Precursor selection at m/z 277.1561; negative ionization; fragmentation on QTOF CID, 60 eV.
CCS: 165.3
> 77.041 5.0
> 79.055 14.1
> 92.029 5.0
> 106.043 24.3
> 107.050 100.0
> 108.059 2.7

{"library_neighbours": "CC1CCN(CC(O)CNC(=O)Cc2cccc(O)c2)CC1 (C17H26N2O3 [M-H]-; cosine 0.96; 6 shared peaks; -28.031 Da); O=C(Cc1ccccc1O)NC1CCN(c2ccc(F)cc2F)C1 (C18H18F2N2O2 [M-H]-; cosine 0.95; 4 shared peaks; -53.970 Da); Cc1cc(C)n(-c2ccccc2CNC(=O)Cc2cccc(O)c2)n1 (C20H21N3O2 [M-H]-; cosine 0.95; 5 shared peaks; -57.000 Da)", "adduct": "[M-H]-", "formula": "C15H22N2O3", "precursor_ion": "C15H21N2O3-", "fragments": "107.050 C7H7O-, 106.043 C7H6O-, 92.029 C6H4O-, 79.055 C6H7-, 77.041 C6H5-", "groups": "amide; phenol; tertiary amine; benzene ring; morpholine", "smiles": "O=C(Cc1cccc(O)c1)NCCCN1CCOCC1", "name": "2-(3-hydroxyphenyl)-N-[3-(morpholin-4-yl)propyl]acetamide"}
